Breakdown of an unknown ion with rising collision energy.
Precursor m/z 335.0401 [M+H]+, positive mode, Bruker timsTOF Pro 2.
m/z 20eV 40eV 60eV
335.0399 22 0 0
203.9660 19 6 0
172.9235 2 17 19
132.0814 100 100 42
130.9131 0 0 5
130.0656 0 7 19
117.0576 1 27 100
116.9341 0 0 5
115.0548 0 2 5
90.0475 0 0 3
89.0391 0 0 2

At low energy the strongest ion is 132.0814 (C9H10N+), but at high energy 117.0576 (C8H7N+) outgrows it.
FRAGMENTS: 203.9660 C6H7BrNO2+, 172.9235 C5H2BrO2+, 132.0814 C9H10N+, 130.0656 C9H8N+, 117.0576 C8H7N+
FORMULA: C15H15BrN2O2
SMILES: CN(C(=O)c1ccoc1Br)C1CCCc2cccnc21
